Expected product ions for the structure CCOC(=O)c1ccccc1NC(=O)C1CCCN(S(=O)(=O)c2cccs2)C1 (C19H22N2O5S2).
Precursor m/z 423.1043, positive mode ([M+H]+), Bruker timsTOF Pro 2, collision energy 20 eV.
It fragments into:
mz:120.0450 int:3 <C7H6NO+>
mz:166.0868 int:8 <C9H12NO2+>
mz:230.0311 int:26 <C9H12NO2S2+>
mz:232.0279 int:3
mz:258.0258 int:30 <C10H12NO3S2+>
mz:260.0224 int:4
mz:293.0580 int:2 <C13H13N2O4S+>
mz:377.0627 int:100 <C17H17N2O4S2+>
mz:379.0600 int:12
mz:423.1040 int:8 <C19H23N2O5S2+>
